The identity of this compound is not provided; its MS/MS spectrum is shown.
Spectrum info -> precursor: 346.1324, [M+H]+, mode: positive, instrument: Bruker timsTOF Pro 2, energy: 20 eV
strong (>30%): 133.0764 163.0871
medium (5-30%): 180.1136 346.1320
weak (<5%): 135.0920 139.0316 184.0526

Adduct [M+H]+ -> M = 346.1324 - 1.0073 = 345.1251 Da
Candidates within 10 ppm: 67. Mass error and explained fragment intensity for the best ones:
C11H20ClN9S +0.1 ppm, 100%
C18H20ClN3O2 +2.1 ppm, 100%
C13H21Cl2N7 +4.6 ppm, 100%
Fragments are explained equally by C18H20ClN3O2 and C13H21Cl2N7; identified formula C18H20ClN3O2 (+2.1 ppm, RDBE 10).
Formulas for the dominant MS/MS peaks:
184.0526 C9H11ClNO+, loss of C9H10N2O
180.1136 C9H14N3O+, loss of C9H7ClO
163.0871 C9H11N2O+, loss of C9H10ClNO
133.0764 C8H9N2+, loss of C10H12ClNO2
Cleaved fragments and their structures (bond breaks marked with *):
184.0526 *NC(=O)CCc1cccc(Cl)c1
180.1136 *NC1(c2ncccn2)CCOCC1
163.0871 *C1(c2ncccn2)CCOCC1
Record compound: 3-(3-chlorophenyl)-N-[4-(pyrimidin-2-yl)oxan-4-yl]propanamide [C18H20ClN3O2] O=C(CCc1cccc(Cl)c1)NC1(c2ncccn2)CCOCC1
